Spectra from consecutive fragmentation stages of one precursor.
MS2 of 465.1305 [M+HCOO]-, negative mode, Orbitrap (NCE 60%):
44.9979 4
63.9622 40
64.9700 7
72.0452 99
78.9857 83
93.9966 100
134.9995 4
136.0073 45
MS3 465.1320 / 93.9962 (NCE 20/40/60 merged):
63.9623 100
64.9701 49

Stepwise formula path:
C19H24F3N2O6S-, minus C18H20F3NO4 gives CH4NO2S-
Question: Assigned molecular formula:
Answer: C18H23F3N2O4S
Question: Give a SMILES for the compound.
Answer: CNC(=O)CS(=O)(=O)C1CCN(C(=O)CCc2ccc(C(F)(F)F)cc2)CC1
